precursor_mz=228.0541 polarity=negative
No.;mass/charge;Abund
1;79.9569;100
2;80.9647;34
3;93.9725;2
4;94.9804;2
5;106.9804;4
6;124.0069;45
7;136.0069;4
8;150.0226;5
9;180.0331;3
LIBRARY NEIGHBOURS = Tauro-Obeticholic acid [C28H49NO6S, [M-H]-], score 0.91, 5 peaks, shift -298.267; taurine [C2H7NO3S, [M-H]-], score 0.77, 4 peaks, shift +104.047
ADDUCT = [M-H]-
NEUTRAL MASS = 229.0620
FORMULA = C6H15NO6S
DIAGNOSTIC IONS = 124.0069 = taurine, 79.9569 = SO3 radical anion
CLASS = Organosulfonic acids and derivatives
NAME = TES
SMILES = O=S(=O)(O)CCNC(CO)(CO)CO
INSTRUMENT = Orbitrap ID-X
COLLISION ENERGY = NCE 60%
